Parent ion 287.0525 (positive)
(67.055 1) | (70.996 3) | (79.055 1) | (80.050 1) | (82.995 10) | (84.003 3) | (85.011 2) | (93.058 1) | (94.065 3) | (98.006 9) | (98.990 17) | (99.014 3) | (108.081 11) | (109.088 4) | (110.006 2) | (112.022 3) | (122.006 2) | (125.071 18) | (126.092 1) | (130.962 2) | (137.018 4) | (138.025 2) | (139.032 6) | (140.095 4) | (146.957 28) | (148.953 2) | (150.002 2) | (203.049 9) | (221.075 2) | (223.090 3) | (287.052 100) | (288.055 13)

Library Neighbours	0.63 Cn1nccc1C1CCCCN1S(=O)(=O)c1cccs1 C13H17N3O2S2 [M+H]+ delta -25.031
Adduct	[M+H]+
Candidate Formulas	C11H14N2O3S2 (+2.2 ppm), C6H15ClN6OS2 (+5.2 ppm), C10H10N2O8 (+5.3 ppm), C7H11F5O6 (-8.2 ppm); 52 CHNOPSFCl formulas within 10 ppm
Formula	C11H14N2O3S2
Fragments	146.957 C4H3O2S2+, 125.071 C6H9N2O+, 108.081 C7H10N+
Smiles	CC(C)(C)c1cc(NS(=O)(=O)c2cccs2)no1
Instrument	Bruker timsTOF Pro 2
Collision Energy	20/40/60 eV combined
Ccs	162.9
